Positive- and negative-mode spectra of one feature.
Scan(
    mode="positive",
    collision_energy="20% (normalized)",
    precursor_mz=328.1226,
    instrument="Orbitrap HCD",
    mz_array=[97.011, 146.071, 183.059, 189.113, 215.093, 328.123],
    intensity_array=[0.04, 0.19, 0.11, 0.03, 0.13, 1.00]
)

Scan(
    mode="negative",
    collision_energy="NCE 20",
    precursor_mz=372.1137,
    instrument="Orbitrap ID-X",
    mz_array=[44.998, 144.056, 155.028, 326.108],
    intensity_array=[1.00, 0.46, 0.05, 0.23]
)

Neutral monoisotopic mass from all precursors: 327.1153 from 328.1226 as [M+H]+; 327.1155 from 372.1137 as [M+HCOO]-.
formula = C16H17N5OS
fragments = from the [M+HCOO]- precursor, 326.108 C16H16N5OS-, 155.028 C6H7N2OS-
smiles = O=C(NCCn1cc(-c2ccncc2)cn1)NCc1cccs1
